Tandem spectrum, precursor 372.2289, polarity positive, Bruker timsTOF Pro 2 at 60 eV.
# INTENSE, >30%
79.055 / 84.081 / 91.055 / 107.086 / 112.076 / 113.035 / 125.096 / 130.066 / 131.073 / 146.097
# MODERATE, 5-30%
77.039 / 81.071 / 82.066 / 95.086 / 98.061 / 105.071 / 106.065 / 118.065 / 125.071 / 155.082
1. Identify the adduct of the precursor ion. [M+H]+
2. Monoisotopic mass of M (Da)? 371.2209
3. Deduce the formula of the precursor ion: C21H30N3O3+
4. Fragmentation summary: 146.097 C10H12N+, 131.073 C9H9N+, 125.096 C8H13O+, 113.035 C4H5N2O2+, 112.076 C6H10NO+, 91.055 C7H7+, 84.081 C5H10N+, 79.055 C6H7+
5. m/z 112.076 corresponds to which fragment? C6H10NO+
6. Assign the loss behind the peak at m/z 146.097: C11H18N2O3
7. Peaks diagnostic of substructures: 84.081 = tetrahydropyridinium (piperidine type), 77.039 = phenyl
8. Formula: C21H29N3O3
9. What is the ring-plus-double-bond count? 9
10. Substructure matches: lactam; urea; benzene ring
11. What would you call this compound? 1-methyl-1-(2-oxo-1-phenylpiperidin-3-yl)-3-{[2-(prop-1-en-2-yl)oxolan-3-yl]methyl}urea
12. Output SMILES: C1(C(=C)C)OCCC1CNC(=O)N(C)C1CCCN(c2ccccc2)C1=O
